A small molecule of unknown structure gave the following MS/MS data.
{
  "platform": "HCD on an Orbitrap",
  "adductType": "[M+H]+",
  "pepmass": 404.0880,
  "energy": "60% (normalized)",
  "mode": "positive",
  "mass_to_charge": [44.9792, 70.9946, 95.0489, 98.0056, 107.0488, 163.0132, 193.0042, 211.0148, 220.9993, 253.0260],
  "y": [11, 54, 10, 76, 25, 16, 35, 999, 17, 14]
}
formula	C16H16F3N3O4S
smiles	COC(=O)C(NC(=O)COc1ccccc1)(Nc1nc(C)cs1)C(F)(F)F
